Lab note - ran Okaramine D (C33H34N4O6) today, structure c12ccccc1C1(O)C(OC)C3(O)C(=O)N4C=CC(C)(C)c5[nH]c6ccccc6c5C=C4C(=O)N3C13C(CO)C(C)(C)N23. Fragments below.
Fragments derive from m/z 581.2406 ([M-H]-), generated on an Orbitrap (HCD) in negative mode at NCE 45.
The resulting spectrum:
```text
347.1257 (10.8) <C17H19N2O6->
333.1086 (3.8) <C16H17N2O6->
332.1018 (100.0)
323.1380 (4.8)
318.1228 (38.6)
295.1426 (3.7)
223.1226 (6.8)
221.1077 (3.8) <C15H13N2->
```
